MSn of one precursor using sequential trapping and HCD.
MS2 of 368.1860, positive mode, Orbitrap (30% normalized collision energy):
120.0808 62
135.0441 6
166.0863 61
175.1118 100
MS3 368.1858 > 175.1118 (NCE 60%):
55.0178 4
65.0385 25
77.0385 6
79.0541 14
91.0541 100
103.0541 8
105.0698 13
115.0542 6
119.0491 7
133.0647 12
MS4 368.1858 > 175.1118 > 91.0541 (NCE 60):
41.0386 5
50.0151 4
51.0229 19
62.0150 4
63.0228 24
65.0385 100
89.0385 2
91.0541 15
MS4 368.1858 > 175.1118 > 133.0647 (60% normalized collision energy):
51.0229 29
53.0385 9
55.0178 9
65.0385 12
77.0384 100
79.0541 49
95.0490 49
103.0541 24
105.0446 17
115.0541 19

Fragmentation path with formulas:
C22H26NO4+ -(C10H11NO3)-> C12H15O+ -(C5H8O)-> C7H7+
C22H26NO4+ -(C10H11NO3)-> C12H15O+ -(C3H6)-> C9H9O+
adduct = [M+H]+
formula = C22H25NO4
class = Carboxylic acids and derivatives
smiles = c1ccc(CC(NC(=O)Cc2ccc3c(c2)CCC(C)(C)O3)C(=O)O)cc1
